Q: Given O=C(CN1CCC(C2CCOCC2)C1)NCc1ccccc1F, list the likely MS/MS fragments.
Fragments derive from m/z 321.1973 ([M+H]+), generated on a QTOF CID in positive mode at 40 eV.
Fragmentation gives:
79.054,2 C6H7+
81.070,5 C6H9+
82.065,3 C5H8N+
84.081,4 C5H10N+
95.086,2 C7H11+
140.108,7 C8H14NO+
168.139,100 C10H18NO+
Collision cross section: 184.8
